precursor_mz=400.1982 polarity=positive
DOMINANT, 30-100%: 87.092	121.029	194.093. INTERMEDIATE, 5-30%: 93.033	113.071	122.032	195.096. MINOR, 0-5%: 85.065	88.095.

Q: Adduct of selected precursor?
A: [M+H]+
Q: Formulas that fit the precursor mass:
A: C20H25N5O4 (+0.7 ppm), C17H31F2NO5S (+4.6 ppm), C16H31ClFN3O5 (-6.8 ppm), C15H31F2N5OS2 (-7.2 ppm), C16H35ClN3O2PS (+8.3 ppm); 77 CHNOPSFCl formulas within 10 ppm
Q: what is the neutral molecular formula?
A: C20H25N5O4
Q: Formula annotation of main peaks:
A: 194.093 C9H12N3O2+; 121.029 C7H5O2+; 113.071 C5H9N2O+; 93.033 C6H5O+; 87.092 C4H11N2+; 85.065 C5H9O+
Q: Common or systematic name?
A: 4-(4-hydroxybenzoyl)-N-{1-[(oxolan-2-yl)methyl]-1H-pyrazol-4-yl}piperazine-1-carboxamide
Q: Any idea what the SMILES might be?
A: O=C(Nc1cnn(CC2CCCO2)c1)N1CCN(C(=O)c2ccc(O)cc2)CC1
Q: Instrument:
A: Bruker timsTOF Pro 2
Q: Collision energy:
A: 40 eV
Q: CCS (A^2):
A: 201.9
